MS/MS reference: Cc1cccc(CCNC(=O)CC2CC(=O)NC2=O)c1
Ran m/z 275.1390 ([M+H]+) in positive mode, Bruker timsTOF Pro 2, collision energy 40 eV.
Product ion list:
>30%: [119.086]
5-30%: [91.054, 117.070, 198.094]
<5%: [93.070, 212.108, 104.063, 170.095, 103.055]
CCS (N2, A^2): 158.5
